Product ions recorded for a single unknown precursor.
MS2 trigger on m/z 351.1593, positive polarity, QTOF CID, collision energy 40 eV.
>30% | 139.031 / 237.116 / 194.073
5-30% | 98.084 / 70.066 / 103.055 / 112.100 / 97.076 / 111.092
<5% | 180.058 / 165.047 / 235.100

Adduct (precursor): [M+H]+
Neutral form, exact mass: 350.1510
Q: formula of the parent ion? C17H24ClN4O2+
Fragment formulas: 237.116 C13H18ClN2+, 194.073 C11H13ClN+, 139.031 C8H8Cl+, 112.100 C6H12N2+, 103.055 C8H7+, 98.084 C5H10N2+, 97.076 C5H9N2+, 70.066 C4H8N+
Calculated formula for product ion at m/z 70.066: C4H8N+
Fragment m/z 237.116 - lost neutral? C4H6N2O2
Molecular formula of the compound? C17H23ClN4O2
Count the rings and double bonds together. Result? 8
What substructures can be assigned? methoxy, tertiary amine, benzene ring, piperazine, aryl chloride
Which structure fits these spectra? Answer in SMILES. COCc1noc(CN2CCN(CCc3ccc(Cl)cc3)CC2)n1
